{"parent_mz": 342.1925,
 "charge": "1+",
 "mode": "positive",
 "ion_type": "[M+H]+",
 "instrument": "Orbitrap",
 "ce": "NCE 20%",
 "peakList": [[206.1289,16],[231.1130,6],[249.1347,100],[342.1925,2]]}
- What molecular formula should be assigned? C18H23N5O2
- Formula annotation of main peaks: 249.1347 C12H17N4O2+, 231.1130 C13H15N2O2+, 206.1289 C11H16N3O+
- Predicted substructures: amide, urea, benzene ring, piperidine, pyrazole
- Assigned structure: CN(C(=O)C1CCCN(C(=O)Nc2ccccc2)C1)c1cnn(C)c1
